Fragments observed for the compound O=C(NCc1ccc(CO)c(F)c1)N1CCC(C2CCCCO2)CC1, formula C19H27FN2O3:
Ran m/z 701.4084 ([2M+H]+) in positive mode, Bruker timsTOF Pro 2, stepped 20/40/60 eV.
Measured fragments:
**S [>30%]** 351.2083, 196.1336
**M [5-30%]** 170.1544, 152.1437
**W [<5%]** 138.0717, 110.0970
